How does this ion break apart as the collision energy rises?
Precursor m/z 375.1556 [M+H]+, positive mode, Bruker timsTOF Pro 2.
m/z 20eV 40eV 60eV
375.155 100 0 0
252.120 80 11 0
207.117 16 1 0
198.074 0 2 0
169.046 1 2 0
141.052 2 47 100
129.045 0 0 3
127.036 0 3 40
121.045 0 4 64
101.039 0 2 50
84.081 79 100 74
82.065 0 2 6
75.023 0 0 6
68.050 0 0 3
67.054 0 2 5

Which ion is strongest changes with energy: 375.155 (C17H25F2N2O3S+) at the low end, 141.052 (C8H7F2+) at the high end.
1. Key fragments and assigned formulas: 252.120 C14H16F2NO+, 141.052 C8H7F2+, 127.036 C7H5F2+, 121.045 C8H6F+, 101.039 C8H5+, 84.081 C5H10N+
2. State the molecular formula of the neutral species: C17H24F2N2O3S
3. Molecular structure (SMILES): CCN(C1CCN(C(=O)CCc2c(F)cccc2F)CC1)S(C)(=O)=O
